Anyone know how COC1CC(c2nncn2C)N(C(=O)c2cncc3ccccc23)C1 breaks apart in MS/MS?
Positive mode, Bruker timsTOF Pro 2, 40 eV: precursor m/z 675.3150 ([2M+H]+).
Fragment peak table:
338.162	100
255.112	10
239.093	6
156.045	19
